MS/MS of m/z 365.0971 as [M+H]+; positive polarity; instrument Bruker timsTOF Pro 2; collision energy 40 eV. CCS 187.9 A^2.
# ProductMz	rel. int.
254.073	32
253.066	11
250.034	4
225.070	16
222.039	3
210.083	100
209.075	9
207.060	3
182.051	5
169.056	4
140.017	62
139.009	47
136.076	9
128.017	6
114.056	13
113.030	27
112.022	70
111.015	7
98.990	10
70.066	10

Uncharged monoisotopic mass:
364.0893
Formula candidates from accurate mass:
C17H14F6O2 (+0.1 ppm), C16H15F2N4O2P (-0.7 ppm), C17H17FN2O4S (+1.4 ppm), C15H25O4PS2 (-9.2 ppm); 140 CHNOPSFCl formulas within 10 ppm
Molecular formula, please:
C17H17FN2O4S
Unsaturation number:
10
Candidate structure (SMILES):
Cc1nc(COc2ccc(F)cc2)sc1C(=O)N1CCCC1C(=O)O
